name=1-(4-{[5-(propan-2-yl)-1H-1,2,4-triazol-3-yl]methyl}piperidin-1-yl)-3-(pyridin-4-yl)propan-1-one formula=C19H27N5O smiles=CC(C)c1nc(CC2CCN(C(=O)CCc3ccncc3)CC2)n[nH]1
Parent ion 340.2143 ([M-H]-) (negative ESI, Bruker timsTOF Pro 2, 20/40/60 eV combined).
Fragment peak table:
above 30% of base peak: 340.215,207.162. 5-30%: 123.080,191.130. below 5%: 190.135,178.135,149.072,108.057,163.111.
